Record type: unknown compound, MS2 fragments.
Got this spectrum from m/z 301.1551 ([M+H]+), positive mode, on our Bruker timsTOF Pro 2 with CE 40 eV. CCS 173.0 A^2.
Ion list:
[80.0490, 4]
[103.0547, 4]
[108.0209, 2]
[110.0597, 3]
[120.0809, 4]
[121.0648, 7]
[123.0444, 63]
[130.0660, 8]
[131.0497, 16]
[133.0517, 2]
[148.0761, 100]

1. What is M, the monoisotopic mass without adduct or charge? 300.1474
2. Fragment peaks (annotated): 148.0761 C9H10NO+, 131.0497 C9H7O+, 130.0660 C9H8N+, 123.0444 C7H7O2+, 121.0648 C8H9O+
3. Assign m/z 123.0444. C7H7O2+
4. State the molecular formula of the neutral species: C17H20N2O3
5. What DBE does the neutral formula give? 9
6. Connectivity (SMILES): CCc1occc1C(=O)N(C)C1CCOC1c1cccnc1
